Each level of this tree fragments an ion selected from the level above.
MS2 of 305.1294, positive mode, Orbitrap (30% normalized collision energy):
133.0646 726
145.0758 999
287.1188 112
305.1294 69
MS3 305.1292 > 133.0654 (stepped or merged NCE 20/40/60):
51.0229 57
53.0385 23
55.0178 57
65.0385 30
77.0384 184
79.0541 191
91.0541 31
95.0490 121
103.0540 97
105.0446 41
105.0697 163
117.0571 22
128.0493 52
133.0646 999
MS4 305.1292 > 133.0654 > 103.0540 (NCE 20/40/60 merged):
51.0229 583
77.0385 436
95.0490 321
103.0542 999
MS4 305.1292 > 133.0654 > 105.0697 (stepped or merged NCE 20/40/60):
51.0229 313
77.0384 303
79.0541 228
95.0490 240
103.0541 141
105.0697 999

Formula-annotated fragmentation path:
C19H17N2O2+ -(C10H8N2O)-> C9H9O+ -(CH2O)-> C8H7+
C19H17N2O2+ -(C10H8N2O)-> C9H9O+ -(CO)-> C8H9+
- Adduct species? [M+H]+
- What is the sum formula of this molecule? C19H16N2O2
- Can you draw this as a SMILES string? O=C(Cc1ccc2c(c1)CCO2)Nc1cccc2cccnc12
